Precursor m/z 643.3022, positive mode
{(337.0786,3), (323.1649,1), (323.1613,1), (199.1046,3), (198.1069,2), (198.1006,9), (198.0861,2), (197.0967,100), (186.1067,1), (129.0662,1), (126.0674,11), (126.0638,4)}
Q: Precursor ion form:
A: [2M+H]+
Q: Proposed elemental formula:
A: C19H19N3O2
Q: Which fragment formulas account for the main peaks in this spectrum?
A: 197.0967 C14H13O+, 126.0674 C5H8N3O+
Q: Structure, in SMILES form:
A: C1(NC(=O)Cc2ccn[nH]2)CCCOc2c1ccc1ccccc21
Q: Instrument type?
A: Bruker timsTOF Pro 2
Q: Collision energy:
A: 40 eV
Q: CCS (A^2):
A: 243.5
